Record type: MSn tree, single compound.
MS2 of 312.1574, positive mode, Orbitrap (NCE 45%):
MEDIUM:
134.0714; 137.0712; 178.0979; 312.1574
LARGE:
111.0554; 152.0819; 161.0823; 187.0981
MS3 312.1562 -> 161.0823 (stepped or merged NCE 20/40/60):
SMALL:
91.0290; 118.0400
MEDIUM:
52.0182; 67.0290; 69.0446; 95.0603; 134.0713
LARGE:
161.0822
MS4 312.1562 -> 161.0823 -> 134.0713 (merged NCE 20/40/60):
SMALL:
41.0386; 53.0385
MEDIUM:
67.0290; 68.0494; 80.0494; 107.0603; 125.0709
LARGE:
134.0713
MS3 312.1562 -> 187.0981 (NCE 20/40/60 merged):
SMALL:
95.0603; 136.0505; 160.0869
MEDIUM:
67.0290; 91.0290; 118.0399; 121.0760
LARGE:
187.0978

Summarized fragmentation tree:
C15H18N7O+ -(C7H9N3O)-> C8H9N4+ -(CHN)-> C7H8N3+
C15H18N7O+ -(C5H7N3O)-> C10H11N4+
In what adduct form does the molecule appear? [M+H]+. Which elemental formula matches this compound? C15H17N7O. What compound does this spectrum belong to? 4-methoxy-6-(4-{pyrazolo[1,5-a]pyrimidin-5-yl}piperazin-1-yl)pyrimidine. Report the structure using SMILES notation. COc1cc(N2CCN(c3ccn4nccc4n3)CC2)ncn1.
